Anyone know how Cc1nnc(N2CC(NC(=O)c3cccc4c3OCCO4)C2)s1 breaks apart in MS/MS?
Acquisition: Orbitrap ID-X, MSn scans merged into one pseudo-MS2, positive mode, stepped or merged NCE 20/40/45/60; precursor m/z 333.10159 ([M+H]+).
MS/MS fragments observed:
{"mzs": [333.10132, 163.03904, 154.04333, 107.04915, 107.01270, 79.05417, 55.01778, 51.02287],
 "intensities": [77, 100, 12, 8, 31, 8, 12, 7],
 "ion": ["C15H17N4O3S+", "C9H7O3+", "C6H8N3S+", "C7H7O+", "C6H3O2+", "C6H7+", "C3H3O+", ""]}
